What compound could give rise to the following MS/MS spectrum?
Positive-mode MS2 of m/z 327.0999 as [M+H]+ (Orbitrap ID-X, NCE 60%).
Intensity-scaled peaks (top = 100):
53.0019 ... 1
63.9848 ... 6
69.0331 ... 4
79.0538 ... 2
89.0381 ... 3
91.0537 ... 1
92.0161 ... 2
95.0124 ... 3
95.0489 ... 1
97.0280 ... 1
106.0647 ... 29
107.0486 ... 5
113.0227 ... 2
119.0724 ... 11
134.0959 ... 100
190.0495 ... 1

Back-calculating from [M+H]+, 327.0999 - 1.0073 yields a neutral mass of 326.0926 Da.
38 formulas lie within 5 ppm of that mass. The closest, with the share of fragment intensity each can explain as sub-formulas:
C9H19ClN6O3S -0.5 ppm, 98%
C15H19FN2OS2 +1.0 ppm, 96%
C12H20F2N2O2S2 -2.5 ppm, 97%
C14H18N2O5S -3.1 ppm, 99%
C12H17F3N2O3S +4.4 ppm, 100%
Tie-break: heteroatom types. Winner C14H18N2O5S (-3.1 ppm, RDBE 7); runner-up C12H17F3N2O3S needs more element kinds.
Assigned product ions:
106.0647 C7H8N+, loss of C7H11NO5S
95.0124 C5H3O2+, loss of C9H16N2O3S
89.0381 C7H5+, loss of C7H14N2O5S
69.0331 C4H5O+, loss of C10H14N2O4S
63.9848 H2NOS+, loss of C14H17NO4
The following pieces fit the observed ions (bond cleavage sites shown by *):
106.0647 *NCc1ccc(*)cc1
95.0124 *C(=O)C1(C(*)=O)CC1
89.0381 *Cc1ccc(*)cc1
Result: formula C14H18N2O5S, SMILES CCNS(=O)(=O)c1ccc(CNC(=O)C2(C(=O)O)CC2)cc1
